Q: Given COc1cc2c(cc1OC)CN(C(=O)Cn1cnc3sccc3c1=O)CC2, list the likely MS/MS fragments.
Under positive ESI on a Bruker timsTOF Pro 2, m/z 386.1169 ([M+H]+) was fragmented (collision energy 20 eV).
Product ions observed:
165.0121 = 8 "C7H5N2OS+"
192.1013 = 12 "C11H14NO2+"
193.0069 = 100 "C8H5N2O2S+"
194.1182 = 50 "C11H16NO2+"
195.0032 = 2
195.0238 = 2
327.1382 = 2
386.1176 = 97 "C19H20N3O4S+"
CCS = 198.2
